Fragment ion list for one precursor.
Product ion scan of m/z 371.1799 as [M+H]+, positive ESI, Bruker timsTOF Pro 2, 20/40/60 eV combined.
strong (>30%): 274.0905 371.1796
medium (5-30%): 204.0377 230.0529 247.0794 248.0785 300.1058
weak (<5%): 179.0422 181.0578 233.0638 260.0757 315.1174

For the [M+H]+ case the neutral comes to 371.1799 - 1.0073 = 370.1726 Da.
Mass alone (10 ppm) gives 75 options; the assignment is C19H20F2N6, error +2.4 ppm, RDBE 12.
Annotated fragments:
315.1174 C15H13F2N6+, loss of C4H8
300.1058 C15H12F2N5+, loss of C4H9N
274.0905 C13H10F2N5+, loss of C6H11N
260.0757 C12H8F2N5+, loss of C7H13N
233.0638 C11H7F2N4+, loss of C8H14N2
Conclusion: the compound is C=C(C)CN1CCN(c2ncnc3c2cnn3-c2ccc(F)c(F)c2)CC1, formula C19H20F2N6.
